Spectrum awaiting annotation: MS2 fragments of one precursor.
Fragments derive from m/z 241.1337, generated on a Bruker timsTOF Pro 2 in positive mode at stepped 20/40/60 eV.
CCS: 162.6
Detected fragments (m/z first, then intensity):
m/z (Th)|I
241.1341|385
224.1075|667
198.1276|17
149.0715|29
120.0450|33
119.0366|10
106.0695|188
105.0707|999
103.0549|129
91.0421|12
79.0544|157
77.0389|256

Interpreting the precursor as [M+H]+ gives M = 241.1337 - 1.0073, i.e. 240.1264 Da.
Considering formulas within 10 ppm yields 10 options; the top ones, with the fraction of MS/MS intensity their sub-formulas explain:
C7H18ClFN6 -0.5 ppm, 75%
C15H16N2O +0.7 ppm, 92%
C12H17FN2O2 -4.1 ppm, 92%
C8H13FN8 +7.1 ppm, 90%
Candidate C15H16N2O preferred (+0.7 ppm, RDBE 9); candidates such as C12H17FN2O2 achieve the same coverage only with more heteroatom kinds.
Proposed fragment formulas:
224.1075 C15H14NO+, loss of ammonia (H3N)
120.0450 C7H6NO+, loss of C8H11N
105.0707 C8H9+, loss of C7H8N2O
103.0549 C8H7+, loss of C7H10N2O
79.0544 C6H7+, loss of C9H10N2O
77.0389 C6H5+, loss of C9H12N2O; phenyl
What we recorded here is 4-{[(2-methylphenyl)methyl]amino}benzamide, with formula C15H16N2O and SMILES Cc1ccccc1CNc1ccc(C(N)=O)cc1.
